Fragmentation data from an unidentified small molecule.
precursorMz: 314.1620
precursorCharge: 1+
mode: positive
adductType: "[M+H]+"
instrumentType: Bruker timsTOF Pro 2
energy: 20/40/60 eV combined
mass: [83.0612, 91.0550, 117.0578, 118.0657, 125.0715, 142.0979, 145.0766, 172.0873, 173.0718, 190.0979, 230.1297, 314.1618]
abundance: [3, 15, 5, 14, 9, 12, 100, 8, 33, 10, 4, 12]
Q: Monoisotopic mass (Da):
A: 313.1539
Q: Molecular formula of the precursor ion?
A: C16H20N5O2+
Q: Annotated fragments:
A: 173.0718 C10H9N2O+, 145.0766 C9H9N2+, 142.0979 C6H12N3O+
Q: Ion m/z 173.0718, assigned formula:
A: C10H9N2O+
Q: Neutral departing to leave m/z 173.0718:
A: C6H11N3O
Q: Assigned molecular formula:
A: C16H19N5O2
Q: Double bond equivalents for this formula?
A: 10
Q: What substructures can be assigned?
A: amide, benzene ring, pyrazole
Q: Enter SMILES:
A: Cc1nc(C(C)(C)NC(=O)Cc2nn(C)c3ccccc23)no1
Q: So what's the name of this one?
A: N-[2-(5-methyl-1,2,4-oxadiazol-3-yl)propan-2-yl]-2-(1-methyl-1H-indazol-3-yl)acetamide
